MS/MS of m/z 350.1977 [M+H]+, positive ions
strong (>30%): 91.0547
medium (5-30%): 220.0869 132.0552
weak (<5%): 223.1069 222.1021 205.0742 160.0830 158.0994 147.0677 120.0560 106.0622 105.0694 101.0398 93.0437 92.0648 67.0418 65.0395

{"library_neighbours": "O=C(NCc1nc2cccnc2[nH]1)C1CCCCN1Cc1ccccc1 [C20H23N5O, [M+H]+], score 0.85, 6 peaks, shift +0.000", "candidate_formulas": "C20H23N5O (+0.5 ppm), C13H28N5O4P (+7.3 ppm), C14H27F4NO4 (+8.0 ppm); 30 CHNOPSFCl formulas within 10 ppm", "formula": "C20H23N5O", "groups": "amide; tertiary amine; benzene ring; pyridine; pyrrolidine; imidazole", "name": "(3S,4S)-1-benzyl-N-({3H-imidazo[4,5-b]pyridin-2-yl}methyl)-4-methylpyrrolidine-3-carboxamide", "smiles": "CC1CN(Cc2ccccc2)CC1C(=O)NCc1nc2cccnc2[nH]1", "instrument": "Bruker timsTOF Pro 2", "collision_energy": "60 eV", "ccs": "190.5"}
